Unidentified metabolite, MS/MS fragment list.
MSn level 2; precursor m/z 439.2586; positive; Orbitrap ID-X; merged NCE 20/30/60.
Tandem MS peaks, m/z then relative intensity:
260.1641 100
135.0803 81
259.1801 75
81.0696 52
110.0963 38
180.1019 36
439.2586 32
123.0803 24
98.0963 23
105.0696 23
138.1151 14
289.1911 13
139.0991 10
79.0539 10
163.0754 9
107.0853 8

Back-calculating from [M+H]+, 439.2586 - 1.0073 yields a neutral mass of 438.2513 Da.
How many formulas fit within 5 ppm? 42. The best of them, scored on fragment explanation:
C21H35ClN6O2 +0.7 ppm, 100%
C20H35N6O3P +1.1 ppm, 100%
C26H34N2O4 -1.2 ppm, 100%
C19H31FN8O3 +2.3 ppm, 100%
Tied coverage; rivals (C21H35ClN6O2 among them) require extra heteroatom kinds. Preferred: C26H34N2O4, -1.2 ppm, RDBE 11.
Peak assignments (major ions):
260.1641 C16H22NO2+, loss of C10H13NO2
259.1801 C16H23N2O+, loss of C10H12O3
180.1019 C10H14NO2+, loss of C16H21NO2
135.0803 C9H11O+, loss of C17H24N2O3
123.0803 C8H11O+, loss of C18H24N2O3
110.0963 C7H12N+, loss of C19H23NO4
105.0696 C8H9+, loss of C18H26N2O4
98.0963 C6H12N+, loss of C20H23NO4
81.0696 C6H9+, loss of C20H26N2O4
Substructures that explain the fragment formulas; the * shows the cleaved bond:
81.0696 *C1CCCCC1*
Answer: C26H34N2O4, Cc1ccc(C)c(OCC(=O)NC2CCCCC2NC(=O)COc2cc(C)ccc2C)c1
